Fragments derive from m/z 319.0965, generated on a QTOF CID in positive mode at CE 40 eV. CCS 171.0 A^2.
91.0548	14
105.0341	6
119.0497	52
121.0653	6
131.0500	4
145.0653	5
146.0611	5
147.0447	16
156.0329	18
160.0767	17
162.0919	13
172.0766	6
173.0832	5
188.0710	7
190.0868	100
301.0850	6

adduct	[M+H]+
formula	C15H15ClN4O2
fragments	190.0868 C11H12NO2+, 156.0329 C6H7ClN3+, 119.0497 C8H7O+
diagnostic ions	91.0548 = benzyl/tropylium
rdbe	10
groups	lactam, benzene ring, pyrimidine, aryl chloride
smiles	O=C1COc2ccccc2CN1CCNc1ncc(Cl)cn1
